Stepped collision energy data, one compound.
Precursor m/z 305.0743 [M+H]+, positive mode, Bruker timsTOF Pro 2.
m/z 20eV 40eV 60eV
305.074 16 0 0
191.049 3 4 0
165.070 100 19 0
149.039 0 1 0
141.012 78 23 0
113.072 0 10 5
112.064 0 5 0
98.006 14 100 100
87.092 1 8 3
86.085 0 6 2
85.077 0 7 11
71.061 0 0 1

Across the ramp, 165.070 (C5H13N2O2S+) is the base peak at the low end and 98.006 (C4H4NS+) at the high end.
Which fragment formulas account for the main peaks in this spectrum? 165.070 C5H13N2O2S+; 141.012 C5H5N2OS+; 98.006 C4H4NS+; 85.077 C4H9N2+
State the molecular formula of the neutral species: C10H16N4O3S2
Common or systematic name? 4-methanesulfonyl-N-[(1,3-thiazol-2-yl)methyl]piperazine-1-carboxamide
Propose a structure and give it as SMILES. CS(=O)(=O)N1CCN(C(=O)NCc2nccs2)CC1
